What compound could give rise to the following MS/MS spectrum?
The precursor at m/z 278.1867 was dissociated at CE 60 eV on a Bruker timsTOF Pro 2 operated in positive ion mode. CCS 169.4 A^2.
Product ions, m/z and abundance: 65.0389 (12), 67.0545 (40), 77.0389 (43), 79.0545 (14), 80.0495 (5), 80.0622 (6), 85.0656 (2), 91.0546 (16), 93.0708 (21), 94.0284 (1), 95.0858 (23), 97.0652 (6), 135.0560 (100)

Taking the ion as [M+H]+, the neutral mass is 278.1867 - 1.0073 = 277.1794 Da.
Note: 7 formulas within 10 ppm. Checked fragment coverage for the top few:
C8H23N9S -1.0 ppm, 78%
C15H23N3O2 +1.4 ppm, 100%
C12H24FN3O3 -2.7 ppm, 69%
C10H24ClN7 +4.5 ppm, 61%
Fragment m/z 85.0656 (C5H9O+) is derivable from C15H23N3O2 only; C8H23N9S lacks the atoms for it.
Since C15H23N3O2 explains more fragment intensity than any rival, it was chosen (+1.4 ppm, RDBE 6).
Sub-formulas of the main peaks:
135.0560 C7H7N2O+, loss of C8H17NO
95.0858 C7H11+, loss of C8H13N3O2
93.0708 C7H9+, loss of C8H15N3O2
91.0546 C7H7+, loss of C8H17N3O2
67.0545 C5H7+, loss of C10H17N3O2
Bond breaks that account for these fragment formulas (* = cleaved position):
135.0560 *C(=O)c1n[nH]c2c1CCC2
95.0858 *C1CC(*)(C)C1(C)C
93.0708 *C1CC(*)(C)C1(C)C
Record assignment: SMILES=COC1(C)CC(NC(=O)c2n[nH]c3c2CCC3)C1(C)C; formula=C15H23N3O2
